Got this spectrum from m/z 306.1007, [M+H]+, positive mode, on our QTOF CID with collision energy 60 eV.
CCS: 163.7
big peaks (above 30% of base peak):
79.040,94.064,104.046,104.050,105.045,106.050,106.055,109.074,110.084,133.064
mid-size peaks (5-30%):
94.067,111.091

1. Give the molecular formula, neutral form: C13H15N5O2S
2. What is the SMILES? Cc1nn(C)c(C)c1S(=O)(=O)Nc1cccc2[nH]ncc12
3. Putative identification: N-(1H-indazol-4-yl)-1,3,5-trimethyl-1H-pyrazole-4-sulfonamide
